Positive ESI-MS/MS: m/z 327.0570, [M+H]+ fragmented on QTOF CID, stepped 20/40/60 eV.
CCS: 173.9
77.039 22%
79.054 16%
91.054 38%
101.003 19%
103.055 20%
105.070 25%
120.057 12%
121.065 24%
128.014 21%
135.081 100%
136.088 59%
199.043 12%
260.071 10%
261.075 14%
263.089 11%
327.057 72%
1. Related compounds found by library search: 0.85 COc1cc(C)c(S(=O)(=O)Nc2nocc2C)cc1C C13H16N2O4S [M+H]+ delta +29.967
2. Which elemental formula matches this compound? C14H15ClN2O3S
3. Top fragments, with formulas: 135.081 C9H11O+, 121.065 C8H9O+, 105.070 C8H9+, 91.054 C7H7+, 77.039 C6H5+
4. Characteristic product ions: 77.039 = phenyl
5. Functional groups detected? methoxy, sulfonamide, benzene ring, pyridine, aryl chloride
6. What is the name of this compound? N-(5-chloropyridin-2-yl)-5-methoxy-2,4-dimethylbenzene-1-sulfonamide
7. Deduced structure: COc1cc(S(=O)(=O)Nc2ccc(Cl)cn2)c(C)cc1C
